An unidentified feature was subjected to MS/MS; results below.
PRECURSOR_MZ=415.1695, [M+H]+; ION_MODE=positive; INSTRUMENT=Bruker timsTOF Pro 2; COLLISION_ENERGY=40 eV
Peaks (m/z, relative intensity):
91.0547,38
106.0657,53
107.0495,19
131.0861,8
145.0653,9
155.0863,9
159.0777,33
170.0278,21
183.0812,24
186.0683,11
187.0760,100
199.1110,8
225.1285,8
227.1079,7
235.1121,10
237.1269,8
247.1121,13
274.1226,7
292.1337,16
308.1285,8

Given [M+H]+, one obtains M = 415.1695 - 1.0073 = 414.1622 Da.
Formula: C22H26N2O4S, +2.2 ppm, RDBE 11 (one of 159 candidates at 10 ppm).
Fragment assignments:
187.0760 C12H11O2+, loss of C10H16N2O2S
183.0812 C13H11O+, loss of C9H16N2O3S
170.0278 C7H8NO2S+, loss of C15H19NO2
106.0657 C7H8N+, loss of C15H19NO4S
91.0547 C7H7+, loss of C15H20N2O4S; benzyl/tropylium
Suggested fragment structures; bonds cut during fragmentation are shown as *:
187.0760 *C(=O)C1CC12CCOc1ccc(*)cc12
170.0278 *Cc1ccc(S(N)(=O)=O)cc1
106.0657 *NCc1ccc(*)cc1
91.0547 *Cc1ccc(*)cc1
These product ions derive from S(N)(=O)(=O)c1ccc(CNC(=O)C2CC23CCOc2ccc(C(C)C)cc23)cc1, molecular formula C22H26N2O4S.
